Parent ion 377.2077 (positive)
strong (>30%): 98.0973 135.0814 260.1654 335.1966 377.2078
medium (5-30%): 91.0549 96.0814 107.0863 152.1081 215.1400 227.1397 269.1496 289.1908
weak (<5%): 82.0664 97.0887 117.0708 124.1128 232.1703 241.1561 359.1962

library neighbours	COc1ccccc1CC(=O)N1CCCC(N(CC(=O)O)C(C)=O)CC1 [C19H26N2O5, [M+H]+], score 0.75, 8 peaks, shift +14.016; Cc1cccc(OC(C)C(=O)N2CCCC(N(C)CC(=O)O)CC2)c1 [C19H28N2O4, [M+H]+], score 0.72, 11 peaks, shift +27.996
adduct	[M+H]+
neutral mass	376.1998
formula	C20H28N2O5
neutral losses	C2H2O (ketene) to 335.1966
smiles	CC(=O)N(CC(=O)O)C1CCCN(C(=O)C(C)Oc2cccc(C)c2)CC1
name	2-(N-{1-[2-(3-methylphenoxy)propanoyl]azepan-4-yl}acetamido)acetic acid
instrument	Bruker timsTOF Pro 2
collision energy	stepped 20/40/60 eV
ccs	189.5
